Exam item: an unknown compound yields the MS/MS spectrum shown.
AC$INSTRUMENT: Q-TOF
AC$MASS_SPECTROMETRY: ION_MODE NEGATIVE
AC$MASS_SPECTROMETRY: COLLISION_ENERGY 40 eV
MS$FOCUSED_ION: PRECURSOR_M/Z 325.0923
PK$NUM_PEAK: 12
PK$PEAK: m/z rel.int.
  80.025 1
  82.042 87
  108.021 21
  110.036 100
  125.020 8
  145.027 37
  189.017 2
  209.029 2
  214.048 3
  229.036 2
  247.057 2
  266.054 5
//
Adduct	[M-H]-
Neutral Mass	326.0991
Precursor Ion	C14H12F3N4O2-
Fragments	266.054 C12H7F3N3O-; 145.027 C7H4F3-; 125.020 C7H3F2-; 110.036 C4H4N3O-; 108.021 C4H2N3O-
Formula	C14H13F3N4O2
Rdbe	9
Groups	amide, benzene ring, morpholine, aryl fluoride
Smiles	c1(C2COCCN2C(=O)c2ccc(C(F)F)c(F)c2)nc[nH]n1
